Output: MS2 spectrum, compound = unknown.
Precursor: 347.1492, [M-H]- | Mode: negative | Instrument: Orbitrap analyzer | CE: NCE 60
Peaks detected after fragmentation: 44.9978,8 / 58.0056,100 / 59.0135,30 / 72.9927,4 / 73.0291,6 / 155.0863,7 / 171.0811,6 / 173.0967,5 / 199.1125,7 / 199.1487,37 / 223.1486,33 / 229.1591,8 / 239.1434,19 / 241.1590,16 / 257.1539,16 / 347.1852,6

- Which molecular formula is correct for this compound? C19H24O6
- Structure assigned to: Gibberellin A54
- Structure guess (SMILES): C=C1CC23CC1CCC2C12OC(=O)C(C)(C(O)CC1O)C2C3C(=O)O
